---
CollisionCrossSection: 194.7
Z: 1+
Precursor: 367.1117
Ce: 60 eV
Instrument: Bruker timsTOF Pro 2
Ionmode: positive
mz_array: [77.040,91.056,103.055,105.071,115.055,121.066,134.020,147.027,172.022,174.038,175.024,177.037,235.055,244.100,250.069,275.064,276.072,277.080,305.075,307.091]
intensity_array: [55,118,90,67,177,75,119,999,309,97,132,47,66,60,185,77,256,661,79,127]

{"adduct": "[M+H]+", "neutral_mass": "366.1038", "precursor_ion": "C20H19N2O3S+", "fragments": "277.080 C17H13N2S+; 172.022 C10H6NS+; 115.055 C9H7+", "diagnostic_ions": "91.056 = benzyl/tropylium, 77.040 = phenyl", "formula": "C20H18N2O3S", "smiles": "COC(C(=O)Nc1nc(-c2ccc3c(c2)COC3)cs1)c1ccccc1", "name": "N-[4-(1,3-dihydro-2-benzofuran-5-yl)-1,3-thiazol-2-yl]-2-methoxy-2-phenylacetamide"}
